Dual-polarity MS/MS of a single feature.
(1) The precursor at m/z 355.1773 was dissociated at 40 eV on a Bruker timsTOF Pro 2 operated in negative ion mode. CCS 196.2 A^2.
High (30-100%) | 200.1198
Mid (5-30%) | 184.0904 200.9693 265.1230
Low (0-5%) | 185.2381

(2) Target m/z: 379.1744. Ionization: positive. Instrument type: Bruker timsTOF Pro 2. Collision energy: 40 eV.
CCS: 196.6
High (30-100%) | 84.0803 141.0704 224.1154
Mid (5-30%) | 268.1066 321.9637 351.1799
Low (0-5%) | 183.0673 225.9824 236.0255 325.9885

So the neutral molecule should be 356.1846 from 355.1773 as [M-H]-; 356.1852 from 379.1744 as [M+Na]+.
Formula: C19H24N4O3
Fragments: from the [M+Na]+ precursor, 351.1799 C18H24N4NaO2+, 224.1154 C12H15N3Na+, 84.0803 C5H10N+
Smiles: Cc1nc(C(=O)N2CCCCC2C(=O)O)nn1-c1ccccc1C(C)C
